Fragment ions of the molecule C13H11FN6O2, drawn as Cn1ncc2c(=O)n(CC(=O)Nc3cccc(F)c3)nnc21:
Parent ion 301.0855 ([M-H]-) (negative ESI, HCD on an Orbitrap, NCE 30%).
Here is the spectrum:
41.9981:180 67.0297:66 81.0453:36 82.0293:122 93.0089:55 107.0246:37 108.0324:328 109.0403:255 120.0198:168 121.0276:149 122.0355:34 136.0510:999
